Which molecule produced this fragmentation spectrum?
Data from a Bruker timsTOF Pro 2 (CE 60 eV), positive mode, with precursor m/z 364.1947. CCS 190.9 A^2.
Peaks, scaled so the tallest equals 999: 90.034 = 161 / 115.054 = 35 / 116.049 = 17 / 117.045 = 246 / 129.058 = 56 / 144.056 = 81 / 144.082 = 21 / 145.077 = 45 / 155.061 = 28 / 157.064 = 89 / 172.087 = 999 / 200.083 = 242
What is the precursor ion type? [M+H]+. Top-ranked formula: C18H23F2N5O. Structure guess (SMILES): CCc1nc(-c2ccc(C(=O)N3CCCN(CC(F)F)CC3)cc2)n[nH]1.
